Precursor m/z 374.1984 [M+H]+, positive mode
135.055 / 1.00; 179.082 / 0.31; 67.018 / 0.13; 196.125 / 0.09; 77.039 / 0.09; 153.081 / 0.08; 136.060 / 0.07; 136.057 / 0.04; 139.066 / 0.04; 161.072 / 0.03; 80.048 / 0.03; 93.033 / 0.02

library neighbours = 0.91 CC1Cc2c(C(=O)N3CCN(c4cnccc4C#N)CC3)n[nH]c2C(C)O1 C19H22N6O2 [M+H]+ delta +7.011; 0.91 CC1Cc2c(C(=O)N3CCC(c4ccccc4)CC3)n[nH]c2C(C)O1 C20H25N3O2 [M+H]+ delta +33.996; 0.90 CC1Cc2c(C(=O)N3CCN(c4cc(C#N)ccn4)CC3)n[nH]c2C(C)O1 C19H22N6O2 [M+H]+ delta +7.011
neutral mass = 373.1914
candidate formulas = C19H24FN5O2 (-0.7 ppm), C11H28FN7O4S (+1.0 ppm), C18H29ClFN3O2 (-5.7 ppm), C15H30ClF2N3O3 (-8.7 ppm), C22H28FNOS (+9.5 ppm); 51 CHNOPSFCl formulas within 10 ppm
formula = C19H24FN5O2
smiles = C1CN(C(=O)c2n[nH]c3c2CC(C)OC3C)CCCN1c1cncc(F)c1
instrument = Bruker timsTOF Pro 2
collision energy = 60 eV
ccs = 187.6
